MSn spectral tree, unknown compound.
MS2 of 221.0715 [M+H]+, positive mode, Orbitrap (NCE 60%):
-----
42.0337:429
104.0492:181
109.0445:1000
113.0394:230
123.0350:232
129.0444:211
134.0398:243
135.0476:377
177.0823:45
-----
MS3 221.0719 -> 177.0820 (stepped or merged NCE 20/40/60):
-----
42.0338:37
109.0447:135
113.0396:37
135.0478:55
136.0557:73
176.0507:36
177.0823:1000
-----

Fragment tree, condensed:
C11H10FN2O2+ -(CO2)-> C10H10FN2+
Neutral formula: C11H9FN2O2
Molecular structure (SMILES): Cc1nn(-c2ccc(F)cc2)cc1C(=O)O
